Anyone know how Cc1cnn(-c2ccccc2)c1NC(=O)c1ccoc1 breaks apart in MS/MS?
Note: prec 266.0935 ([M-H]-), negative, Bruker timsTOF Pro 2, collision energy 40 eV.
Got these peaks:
ABUNDANT: [172.0877 [C10H10N3-]]
LESS ABUNDANT: [67.0183 [C4H3O-], 79.0299 [C4H3N2-], 92.0501, 117.0462, 130.0682, 222.0653, 266.0925 [C15H12N3O2-]]
CCS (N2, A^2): 161.2
